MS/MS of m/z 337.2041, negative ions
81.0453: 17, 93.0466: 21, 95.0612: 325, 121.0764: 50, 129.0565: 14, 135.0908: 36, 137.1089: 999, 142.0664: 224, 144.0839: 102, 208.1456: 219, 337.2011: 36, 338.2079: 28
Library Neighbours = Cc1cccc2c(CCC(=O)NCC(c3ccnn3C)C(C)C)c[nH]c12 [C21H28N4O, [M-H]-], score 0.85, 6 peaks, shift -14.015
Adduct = [M-H]-
Neutral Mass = 338.2107
Candidate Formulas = C17H35FOS2 (+0.1 ppm), C20H26N4O (+2.1 ppm), C14H28F2N4O3 (-4.6 ppm), C16H32ClFN2O2 (-6.7 ppm); 24 CHNOPSFCl formulas within 10 ppm
Formula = C20H26N4O
Fragments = 208.1456 C11H18N3O-, 144.0839 C10H10N-, 142.0664 C10H8N-, 137.1089 C8H13N2-, 121.0764 C7H9N2-, 95.0612 C5H7N2-
Smiles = CC(C)C(CNC(=O)CCc1c[nH]c2ccccc12)c1ccnn1C
Instrument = Bruker timsTOF Pro 2
Collision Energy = 40 eV
Ccs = 177.7
